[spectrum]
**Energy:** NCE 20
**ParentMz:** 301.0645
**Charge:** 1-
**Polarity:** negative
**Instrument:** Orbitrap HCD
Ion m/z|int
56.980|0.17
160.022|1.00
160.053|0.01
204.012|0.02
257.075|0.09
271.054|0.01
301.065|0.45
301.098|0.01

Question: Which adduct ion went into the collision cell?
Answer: [M-H]-
Question: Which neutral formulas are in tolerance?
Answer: C10H21Cl2N2O2P (0.0 ppm), C15H14N2O3S (-2.4 ppm), C15H11F5O (-4.1 ppm), C9H19ClN2O5S (+4.8 ppm); 30 CHNOPSFCl formulas within 5 ppm
Question: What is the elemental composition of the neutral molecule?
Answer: C15H14N2O3S
Question: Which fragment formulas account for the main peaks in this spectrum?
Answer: 257.075 C14H13N2OS-; 160.022 C9H6NS-
Question: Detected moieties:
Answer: carboxylic acid; amide; benzene ring; pyrrolidine
Question: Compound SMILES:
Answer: O=C(O)C1CCN(C(=O)c2cc(-c3ccccc3)ns2)C1
